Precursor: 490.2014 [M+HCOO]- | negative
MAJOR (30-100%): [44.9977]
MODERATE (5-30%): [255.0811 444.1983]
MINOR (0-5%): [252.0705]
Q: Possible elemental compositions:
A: C15H35N5O6S2 (+0.7 ppm), C23H31N3O4S (-0.7 ppm), C22H29FN5O2P (-2.5 ppm), C25H32ClNO4 (+2.7 ppm), C25H33Cl2N3 (-4.4 ppm); 73 CHNOPSFCl formulas within 5 ppm
Q: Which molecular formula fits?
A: C23H31N3O4S
Q: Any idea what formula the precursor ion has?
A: C24H32N3O6S-
Q: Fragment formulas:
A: 444.1983 C23H30N3O4S-, 255.0811 C11H15N2O3S-
Q: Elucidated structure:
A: COc1ccccc1N1CCN(S(=O)(=O)CCNC(=O)CCCc2ccccc2)CC1
Q: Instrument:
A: Orbitrap ID-X
Q: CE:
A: NCE 20
